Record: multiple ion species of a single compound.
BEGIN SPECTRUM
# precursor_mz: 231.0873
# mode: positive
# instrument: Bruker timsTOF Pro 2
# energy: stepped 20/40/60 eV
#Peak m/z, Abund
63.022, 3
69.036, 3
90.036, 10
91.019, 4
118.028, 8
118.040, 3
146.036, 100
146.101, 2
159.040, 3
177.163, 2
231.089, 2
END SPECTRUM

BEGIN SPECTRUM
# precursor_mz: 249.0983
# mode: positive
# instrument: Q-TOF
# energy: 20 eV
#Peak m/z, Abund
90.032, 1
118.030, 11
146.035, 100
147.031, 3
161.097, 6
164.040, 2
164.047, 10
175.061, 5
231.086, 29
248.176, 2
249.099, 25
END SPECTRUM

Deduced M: 248.0906 from 231.0873 as [M+H-H2O]+, 248.0910 from 249.0983 as [M+H]+.
{"formula": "C11H12N4O3", "fragments": "from the [M+H]+ precursor, 231.086 C11H11N4O2+; 175.061 C8H7N4O+; 146.035 C7H4N3O+", "smiles": "CC(CNC(=O)c1ccc2[nH]nnc2c1)C(=O)O"}
